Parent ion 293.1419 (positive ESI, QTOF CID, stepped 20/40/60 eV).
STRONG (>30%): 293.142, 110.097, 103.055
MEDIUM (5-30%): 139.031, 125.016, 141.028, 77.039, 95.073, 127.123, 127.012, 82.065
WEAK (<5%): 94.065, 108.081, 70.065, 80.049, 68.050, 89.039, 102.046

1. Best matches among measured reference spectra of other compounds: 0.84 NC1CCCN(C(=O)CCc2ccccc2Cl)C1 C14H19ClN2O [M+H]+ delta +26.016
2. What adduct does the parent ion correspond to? [M+H]+
3. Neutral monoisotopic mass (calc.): 292.1342
4. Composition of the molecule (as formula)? C16H21ClN2O
5. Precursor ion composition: C16H22ClN2O+
6. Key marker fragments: 125.016 = chlorobenzyl; 77.039 = phenyl; 70.065 = pyrrolinium (proline/pyrrolidine immonium)
7. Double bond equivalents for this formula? 7
8. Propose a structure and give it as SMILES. O=C(CCc1ccccc1Cl)NC1CCN(C2CC2)C1
9. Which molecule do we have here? 3-(2-chlorophenyl)-N-(1-cyclopropylpyrrolidin-3-yl)propanamide
